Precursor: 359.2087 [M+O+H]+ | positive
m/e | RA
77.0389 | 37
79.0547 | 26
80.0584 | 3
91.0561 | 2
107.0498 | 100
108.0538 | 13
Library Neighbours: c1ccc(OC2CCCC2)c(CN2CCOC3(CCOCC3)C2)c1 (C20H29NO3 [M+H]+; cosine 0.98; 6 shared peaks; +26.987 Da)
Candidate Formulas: C14H29F3N4S (0.0 ppm), C19H26N4O2 (+2.7 ppm), C14H27ClN8 (+5.2 ppm), C14H24F2N8 (-7.9 ppm), C9H30N10S2 (-9.1 ppm); 33 CHNOPSFCl formulas within 10 ppm
Formula: C19H26N4O2
Precursor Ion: C19H27N4O3+
Fragments: 107.0498 C7H7O+, 79.0547 C6H7+, 77.0389 C6H5+
Rdbe: 9
Smiles: OC1(Cn2ccnn2)CCN(Cc2ccccc2OC2CCCC2)C1
Instrument: Bruker timsTOF Pro 2
Collision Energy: 60 eV
Ccs: 184.5
